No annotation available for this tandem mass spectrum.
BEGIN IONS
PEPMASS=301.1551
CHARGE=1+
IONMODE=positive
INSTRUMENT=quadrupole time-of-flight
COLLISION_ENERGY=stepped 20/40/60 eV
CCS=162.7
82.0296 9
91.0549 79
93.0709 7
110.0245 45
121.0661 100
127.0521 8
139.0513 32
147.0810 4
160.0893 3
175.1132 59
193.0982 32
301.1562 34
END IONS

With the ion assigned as [M+H]+, the free molecule has mass 301.1551 - 1.0073 = 300.1478.
Got 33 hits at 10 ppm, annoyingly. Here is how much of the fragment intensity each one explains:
C17H20N2O3 +1.4 ppm, 100%
C14H21FN2O4 -2.4 ppm, 100%
C11H21N6O2P +4.9 ppm, 100%
C10H17FN8O2 +6.6 ppm, 100%
Result: C17H20N2O3 (+1.4 ppm, RDBE 9). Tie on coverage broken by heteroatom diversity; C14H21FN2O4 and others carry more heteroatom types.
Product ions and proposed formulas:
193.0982 C10H13N2O2+, loss of C7H8O
175.1132 C12H15O+, loss of C5H6N2O2
139.0513 C6H7N2O2+, loss of C11H14O
127.0521 C5H7N2O2+, loss of C12H14O
121.0661 C8H9O+, loss of C9H12N2O2
110.0245 C5H4NO2+, loss of C12H17NO
93.0709 C7H9+, loss of C10H12N2O3
91.0549 C7H7+, loss of C10H14N2O3; benzyl/tropylium
82.0296 C4H4NO+, loss of C13H17NO2
Candidate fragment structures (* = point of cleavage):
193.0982 *CC1CCCN1C(=O)c1cc(C)no1
175.1132 *CCCC(*)Cc1ccccc1OC
139.0513 *CN(*)C(=O)c1cc(C)no1
127.0521 *N(*)C(=O)c1cc(C)no1
Everything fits COc1ccccc1CC1CCCN1C(=O)c1cc(C)no1, a C17H20N2O3 molecule.
